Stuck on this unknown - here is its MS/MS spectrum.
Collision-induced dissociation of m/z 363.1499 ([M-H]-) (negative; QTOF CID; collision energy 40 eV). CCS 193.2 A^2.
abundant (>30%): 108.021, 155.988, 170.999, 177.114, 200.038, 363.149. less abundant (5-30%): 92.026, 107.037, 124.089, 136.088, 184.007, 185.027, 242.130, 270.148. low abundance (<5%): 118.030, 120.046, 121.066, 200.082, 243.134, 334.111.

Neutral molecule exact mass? 364.1569
Precursor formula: C17H23N4O3S-
m/z 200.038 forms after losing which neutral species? C9H13N3
Provide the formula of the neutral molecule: C17H24N4O3S
Number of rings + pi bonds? 8
Which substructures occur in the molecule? sulfonamide; benzene ring
Which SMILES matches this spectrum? n1nc2n(c1C(C)C)CC(NS(=O)(=O)c1ccc(OCC)cc1)CC2
